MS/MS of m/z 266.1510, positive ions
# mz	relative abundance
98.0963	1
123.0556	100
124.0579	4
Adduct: [M+H]+
Formula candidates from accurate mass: C10H20FN3O4 (-0.2 ppm), C11H24NO4P (-2.2 ppm), C13H19N3O3 (+4.1 ppm), C11H16FN7 (-5.3 ppm), C8H20ClN7O (+7.3 ppm); 11 CHNOPSFCl formulas within 10 ppm
Empirical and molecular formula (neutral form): C13H19N3O3
Calculate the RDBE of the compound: 6
Proposed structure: Cc1cc(C(=O)N2CCCC(C)C2C(=O)O)nn1C
MS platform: Bruker timsTOF Pro 2
Collision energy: 60 eV
